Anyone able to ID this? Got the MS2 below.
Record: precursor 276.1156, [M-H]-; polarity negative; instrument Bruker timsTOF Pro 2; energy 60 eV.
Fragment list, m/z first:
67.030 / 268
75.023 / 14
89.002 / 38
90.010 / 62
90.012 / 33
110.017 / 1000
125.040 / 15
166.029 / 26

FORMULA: C14H16FN3O2
GROUPS: amide, methoxy, benzene ring, imidazole, aryl fluoride
SMILES: COc1ccc(C(=O)NCCCn2ccnc2)cc1F
